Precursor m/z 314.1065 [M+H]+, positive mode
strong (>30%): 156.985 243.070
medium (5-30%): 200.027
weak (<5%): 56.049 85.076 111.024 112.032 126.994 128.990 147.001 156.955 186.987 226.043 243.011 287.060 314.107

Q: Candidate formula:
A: C14H17ClFN3O2
Q: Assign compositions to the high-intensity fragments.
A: 243.070 C11H13ClFN2O+; 200.027 C9H8ClFNO+; 156.985 C7H3ClFO+
Q: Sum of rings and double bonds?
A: 7
Q: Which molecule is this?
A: 4-(5-chloro-2-fluorobenzoyl)-N-ethylpiperazine-1-carboxamide
Q: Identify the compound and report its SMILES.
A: CCNC(=O)N1CCN(C(=O)c2cc(Cl)ccc2F)CC1
Q: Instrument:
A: Orbitrap ID-X
Q: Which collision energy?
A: stepped or merged NCE 15/20/60
